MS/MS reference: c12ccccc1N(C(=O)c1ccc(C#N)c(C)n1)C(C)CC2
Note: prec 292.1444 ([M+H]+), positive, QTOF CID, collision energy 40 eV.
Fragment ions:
strong (>30%): 117.046 [C7H5N2+]
medium (5-30%): 90.034 [C6H4N+] 131.063 132.081 [C9H10N+] 220.088 [C14H10N3+] 222.103 [C14H12N3+] 233.095 250.098 [C15H12N3O+] 258.103 [C17H12N3+] 259.110 [C17H13N3+] 274.135 [C18H16N3+]
weak (<5%): 119.061 [C7H7N2+] 135.056 [C7H7N2O+] 145.040 [C8H5N2O+] 146.097 [C10H12N+] 147.104 [C10H13N+] 174.092 [C11H12NO+] 207.080 232.088 [C15H10N3+] 246.103 [C16H12N3+]
Collision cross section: 171.5
